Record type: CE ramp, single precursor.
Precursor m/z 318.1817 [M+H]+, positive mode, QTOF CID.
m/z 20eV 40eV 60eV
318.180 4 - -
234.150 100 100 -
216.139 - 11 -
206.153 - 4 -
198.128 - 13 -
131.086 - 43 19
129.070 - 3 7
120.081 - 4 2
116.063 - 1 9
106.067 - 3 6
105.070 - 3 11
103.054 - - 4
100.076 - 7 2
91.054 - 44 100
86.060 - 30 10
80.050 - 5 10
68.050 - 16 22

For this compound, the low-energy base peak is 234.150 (C14H20NO2+) and the high-energy base peak is 91.054 (C7H7+).
1. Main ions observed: 234.150 C14H20NO2+; 216.139 C14H18NO+; 198.128 C14H16N+; 131.086 C10H11+; 105.070 C8H9+; 91.054 C7H7+; 86.060 C4H8NO+; 68.050 C4H6N+
2. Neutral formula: C17H23N3O3
3. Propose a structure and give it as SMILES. Cc1noc(C2CC(O)CN2CC(O)CCc2ccccc2)n1
4. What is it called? (3R,5R)-1-(2-hydroxy-4-phenylbutyl)-5-(3-methyl-1,2,4-oxadiazol-5-yl)pyrrolidin-3-ol
